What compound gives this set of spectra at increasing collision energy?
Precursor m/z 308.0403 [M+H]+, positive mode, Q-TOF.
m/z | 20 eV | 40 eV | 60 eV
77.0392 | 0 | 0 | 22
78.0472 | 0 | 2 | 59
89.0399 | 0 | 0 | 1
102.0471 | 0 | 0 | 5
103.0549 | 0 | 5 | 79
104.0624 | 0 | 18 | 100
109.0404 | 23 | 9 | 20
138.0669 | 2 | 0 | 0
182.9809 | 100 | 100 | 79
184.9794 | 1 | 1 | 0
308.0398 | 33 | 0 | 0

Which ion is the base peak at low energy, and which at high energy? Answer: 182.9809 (C8H8Br+) and 104.0624 (C8H8+), respectively.
1. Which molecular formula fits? C13H14BrN3O
2. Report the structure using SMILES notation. Cc1ccc(Br)cc1CNC(=O)c1cnn(C)c1
